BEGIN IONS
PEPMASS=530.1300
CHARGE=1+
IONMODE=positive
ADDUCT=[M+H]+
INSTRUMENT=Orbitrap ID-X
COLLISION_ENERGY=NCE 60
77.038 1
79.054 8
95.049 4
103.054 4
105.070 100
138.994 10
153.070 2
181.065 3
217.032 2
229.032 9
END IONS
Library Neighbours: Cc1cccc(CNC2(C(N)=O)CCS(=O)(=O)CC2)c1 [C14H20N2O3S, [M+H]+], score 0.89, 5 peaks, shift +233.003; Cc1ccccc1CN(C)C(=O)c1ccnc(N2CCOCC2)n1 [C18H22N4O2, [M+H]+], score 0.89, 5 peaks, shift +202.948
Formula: C29H24ClN3O3S
Fragments: 229.032 C13H9O2S+, 138.994 C7H4ClO+, 105.070 C8H9+, 103.054 C8H7+, 79.054 C6H7+
Smiles: O=S(=O)(NC#N)c1ccccc1-c1ccc(CN(Cc2ccc(C)cc2)C(=O)c2ccccc2Cl)cc1
